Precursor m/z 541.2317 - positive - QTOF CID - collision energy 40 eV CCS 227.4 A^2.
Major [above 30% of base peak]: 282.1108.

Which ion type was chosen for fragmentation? [2M+Na]+. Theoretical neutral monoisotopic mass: 259.1208. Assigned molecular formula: C15H17NO3. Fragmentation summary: 282.1108 C15H17NNaO3+.
